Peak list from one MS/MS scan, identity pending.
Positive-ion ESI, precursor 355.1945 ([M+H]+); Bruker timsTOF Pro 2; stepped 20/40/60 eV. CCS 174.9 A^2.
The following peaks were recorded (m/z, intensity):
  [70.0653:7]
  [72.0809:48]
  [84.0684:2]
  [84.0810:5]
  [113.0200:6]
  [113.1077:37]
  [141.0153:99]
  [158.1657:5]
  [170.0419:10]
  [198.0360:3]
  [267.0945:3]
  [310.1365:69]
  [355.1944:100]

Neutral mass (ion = [M+H]+): 355.1945 - 1.0073 = 354.1872 Da.
46 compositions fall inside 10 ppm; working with C17H24F2N4O2 (+1.4 ppm; RDBE 7).
Annotated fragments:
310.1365 C15H18F2N3O2+, loss of dimethylamine or ethylamine (C2H7N)
170.0419 C8H6F2NO+, loss of C9H19N3O
158.1657 C8H20N3+, loss of C9H5F2NO2
141.0153 C7H3F2O+, loss of C10H22N4O
113.1077 C6H13N2+, loss of C11H12F2N2O2
113.0200 C6H3F2+, loss of C11H22N4O2
84.0810 C5H10N+, loss of C12H15F2N3O2
72.0809 C4H10N+, loss of C13H15F2N3O2
70.0653 C4H8N+, loss of C13H17F2N3O2
Substructure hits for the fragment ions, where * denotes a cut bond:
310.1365 *CCN1CCN(C(=O)CNC(=O)c2ccc(F)cc2F)CC1
170.0419 *CNC(=O)c1ccc(F)cc1F
158.1657 *N1CCN(CCN(C)C)CC1
141.0153 *C(=O)c1ccc(F)cc1F
Note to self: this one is CN(C)CCN1CCN(C(=O)CNC(=O)c2ccc(F)cc2F)CC1, C17H24F2N4O2.
